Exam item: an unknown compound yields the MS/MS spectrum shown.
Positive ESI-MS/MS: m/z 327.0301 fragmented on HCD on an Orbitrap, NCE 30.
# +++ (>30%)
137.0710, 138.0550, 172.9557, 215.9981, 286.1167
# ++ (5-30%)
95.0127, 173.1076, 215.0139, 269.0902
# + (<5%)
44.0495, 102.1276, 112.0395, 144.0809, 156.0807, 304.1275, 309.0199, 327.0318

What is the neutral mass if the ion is [M+H]+? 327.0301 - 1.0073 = 326.0228 Da.
Q: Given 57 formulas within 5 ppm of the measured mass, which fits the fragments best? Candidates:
C8H9F2N4O6P +0.1 ppm, 82%
C9H9ClF2N4O5 -0.4 ppm, 82%
C14H12Cl2N2O3 +1.0 ppm, 84%
C13H12ClN2O4P +1.5 ppm, 84%
C10H13ClFN2O5P -2.0 ppm, 82%
Equal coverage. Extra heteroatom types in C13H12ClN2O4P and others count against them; C14H12Cl2N2O3 stands (+1.0 ppm, RDBE 9).
Fragment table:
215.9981 C9H8Cl2NO+, loss of C5H5NO2
215.0139 C9H9Cl2N2+, loss of C5H4O3
172.9557 C7H3Cl2O+, loss of C7H10N2O2
138.0550 C7H8NO2+, loss of C7H5Cl2NO
137.0710 C7H9N2O+, loss of C7H4Cl2O2
95.0127 C5H3O2+, loss of C9H10Cl2N2O
Portions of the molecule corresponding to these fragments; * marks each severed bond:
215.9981 *CCNC(=O)c1ccc(Cl)cc1Cl
172.9557 *C(=O)c1ccc(Cl)cc1Cl
138.0550 *CCNC(=O)c1ccco1
95.0127 *C(=O)c1ccco1
What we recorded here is N-(2-{[(2,4-dichlorophenyl)carbonyl]amino}ethyl)furan-2-carboxamide, with formula C14H12Cl2N2O3 and SMILES O=C(NCCNC(=O)c1ccc(Cl)cc1Cl)c1ccco1.
